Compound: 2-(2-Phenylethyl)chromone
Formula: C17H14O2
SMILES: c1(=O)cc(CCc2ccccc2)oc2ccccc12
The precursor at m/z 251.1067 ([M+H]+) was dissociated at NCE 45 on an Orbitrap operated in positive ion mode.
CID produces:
91.0541	100	C7H7+
121.0284	3
160.0519	31	C10H8O2+
251.1068	7	C17H15O2+
